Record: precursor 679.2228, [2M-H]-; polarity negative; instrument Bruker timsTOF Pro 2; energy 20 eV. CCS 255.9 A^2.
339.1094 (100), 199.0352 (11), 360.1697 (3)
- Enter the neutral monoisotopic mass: 340.1147
- Predicted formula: C15H15F3N4O2
- Unsaturation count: 9
